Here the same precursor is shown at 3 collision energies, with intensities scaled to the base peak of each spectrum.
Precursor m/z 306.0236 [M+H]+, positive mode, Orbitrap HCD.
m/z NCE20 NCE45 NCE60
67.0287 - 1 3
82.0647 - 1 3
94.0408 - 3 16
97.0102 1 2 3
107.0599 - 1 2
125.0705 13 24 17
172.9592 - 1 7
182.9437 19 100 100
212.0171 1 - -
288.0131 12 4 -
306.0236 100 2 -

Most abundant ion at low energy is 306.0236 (C13H13BrN3O+); at high energy it is 182.9437 (C7H4BrO+).
FRAGMENTS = 288.0131 C13H11BrN3+, 182.9437 C7H4BrO+
FORMULA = C13H12BrN3O
SMILES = Cc1cc(C)nc(NC(=O)c2ccccc2Br)n1
